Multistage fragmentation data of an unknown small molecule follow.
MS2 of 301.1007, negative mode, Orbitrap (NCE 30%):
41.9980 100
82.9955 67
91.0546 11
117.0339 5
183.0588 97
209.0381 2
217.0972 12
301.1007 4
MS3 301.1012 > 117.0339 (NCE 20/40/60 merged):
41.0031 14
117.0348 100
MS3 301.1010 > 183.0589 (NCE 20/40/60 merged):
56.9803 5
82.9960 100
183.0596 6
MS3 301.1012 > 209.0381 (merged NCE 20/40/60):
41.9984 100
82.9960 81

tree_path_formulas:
C16H17N2O2S- -(C8H12N2OS)-> C8H5O-
C16H17N2O2S- -(C8H6O)-> C8H11N2OS-
C16H17N2O2S- -(C7H8)-> C9H9N2O2S-
Ionization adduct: [M-H]-. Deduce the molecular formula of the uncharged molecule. C16H18N2O2S. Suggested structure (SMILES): O=C(Cc1ccccc1)NCCCNC(=O)c1cccs1.
